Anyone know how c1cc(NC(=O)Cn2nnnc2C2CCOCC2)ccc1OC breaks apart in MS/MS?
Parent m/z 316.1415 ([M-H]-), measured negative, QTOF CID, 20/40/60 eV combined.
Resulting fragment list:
107.038[0.030] <C4H3N4->, 108.046[0.022] <C6H6NO->, 110.062[0.103] <C6H8NO->, 125.072[0.143], 134.025[0.069] <C7H4NO2->, 153.078[0.641] <C6H9N4O->, 167.094[1.000] <C7H11N4O->, 288.136[0.034], 301.119[0.046] <C14H15N5O3->, 316.142[0.609] <C15H18N5O3->
